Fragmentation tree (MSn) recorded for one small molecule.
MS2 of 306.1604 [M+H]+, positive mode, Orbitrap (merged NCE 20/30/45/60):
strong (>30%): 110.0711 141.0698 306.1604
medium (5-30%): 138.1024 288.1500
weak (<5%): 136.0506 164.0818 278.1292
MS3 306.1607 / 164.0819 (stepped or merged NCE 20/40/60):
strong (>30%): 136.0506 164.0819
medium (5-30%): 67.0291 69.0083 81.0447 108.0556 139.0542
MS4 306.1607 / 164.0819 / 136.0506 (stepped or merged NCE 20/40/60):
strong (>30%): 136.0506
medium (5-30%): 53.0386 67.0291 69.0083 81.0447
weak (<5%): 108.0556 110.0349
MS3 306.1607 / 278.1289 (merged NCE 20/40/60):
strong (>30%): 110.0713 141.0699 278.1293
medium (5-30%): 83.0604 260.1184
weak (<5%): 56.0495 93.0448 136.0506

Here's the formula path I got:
C19H20N3O+, minus C11H10 gives C8H10N3O+, minus C2H4 gives C6H6N3O+
C19H20N3O+, minus C2H4 gives C17H16N3O+
{"formula": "C19H19N3O", "smiles": "O=C(Cc1ccc2ccccc2c1)Nc1cc(C2CCC2)[nH]n1", "name": "CDK5 inhibitor 20-223"}
